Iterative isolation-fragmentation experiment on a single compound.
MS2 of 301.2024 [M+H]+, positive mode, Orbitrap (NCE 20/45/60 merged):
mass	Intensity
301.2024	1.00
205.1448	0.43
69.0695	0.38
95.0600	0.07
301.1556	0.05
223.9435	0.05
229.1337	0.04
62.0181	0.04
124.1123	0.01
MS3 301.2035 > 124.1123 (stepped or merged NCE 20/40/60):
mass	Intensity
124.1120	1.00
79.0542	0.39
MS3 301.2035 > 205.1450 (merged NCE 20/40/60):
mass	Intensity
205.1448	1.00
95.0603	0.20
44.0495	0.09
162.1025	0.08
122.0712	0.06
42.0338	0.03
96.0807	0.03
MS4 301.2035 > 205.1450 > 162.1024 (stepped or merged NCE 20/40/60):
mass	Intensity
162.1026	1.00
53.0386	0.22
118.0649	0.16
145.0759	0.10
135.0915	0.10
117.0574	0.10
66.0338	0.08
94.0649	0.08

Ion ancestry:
C17H25N4O+ -(C9H11N3O)-> C8H14N+
C17H25N4O+ -(C6H8O)-> C11H17N4+ -(C2H5N)-> C9H12N3+
formula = C17H24N4O
smiles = Cc1cc(N2CC3CN(C(=O)C4CCCC4)CC3C2)ncn1
